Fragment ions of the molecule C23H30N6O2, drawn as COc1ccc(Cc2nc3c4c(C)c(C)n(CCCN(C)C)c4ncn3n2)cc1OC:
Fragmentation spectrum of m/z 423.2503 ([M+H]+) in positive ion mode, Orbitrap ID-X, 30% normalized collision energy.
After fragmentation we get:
INTENSE: [378.193]
MODERATE: [86.096 151.076 352.177 423.251]
FAINT: [42.020]
